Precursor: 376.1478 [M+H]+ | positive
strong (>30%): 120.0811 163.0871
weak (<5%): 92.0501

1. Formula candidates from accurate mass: C19H19F2N3O3 (+2.9 ppm), C15H18FN9S (+4.1 ppm), C12H25NO12 (+7.6 ppm), C13H24ClF2N3O5 (+8.7 ppm); 98 CHNOPSFCl formulas within 10 ppm
2. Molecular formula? C19H19F2N3O3
3. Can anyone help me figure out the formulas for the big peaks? 163.0871 C9H11N2O+, 120.0811 C8H10N+
4. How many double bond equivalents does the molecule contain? 11
5. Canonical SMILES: Cc1cccnc1CCNC(=O)N1CC2Oc3c(F)ccc(F)c3OC2C1
6. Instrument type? Bruker timsTOF Pro 2
7. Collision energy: 40 eV
